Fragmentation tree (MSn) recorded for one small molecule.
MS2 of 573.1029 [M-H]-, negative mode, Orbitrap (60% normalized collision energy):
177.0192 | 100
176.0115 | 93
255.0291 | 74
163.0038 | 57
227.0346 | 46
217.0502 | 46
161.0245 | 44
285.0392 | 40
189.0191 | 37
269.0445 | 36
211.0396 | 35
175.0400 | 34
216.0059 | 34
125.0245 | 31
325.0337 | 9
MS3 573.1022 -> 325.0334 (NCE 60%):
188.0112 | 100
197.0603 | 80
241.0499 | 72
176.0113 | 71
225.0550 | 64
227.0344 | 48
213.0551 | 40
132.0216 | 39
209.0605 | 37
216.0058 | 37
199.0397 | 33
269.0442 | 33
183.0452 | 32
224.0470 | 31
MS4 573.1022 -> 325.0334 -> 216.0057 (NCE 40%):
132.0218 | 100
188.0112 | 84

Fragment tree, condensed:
C30H21O12- -(C13H12O5)-> C17H9O7- -(C6H5O2)-> C11H4O5-
Q: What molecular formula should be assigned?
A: C30H22O12
Q: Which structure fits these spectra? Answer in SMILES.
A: O=C1Oc2cc(O)c3c(c2C12c1c(O)cc(O)cc1OC2c1ccc(O)c(O)c1)OC(c1ccc(O)c(O)c1)C(O)C3
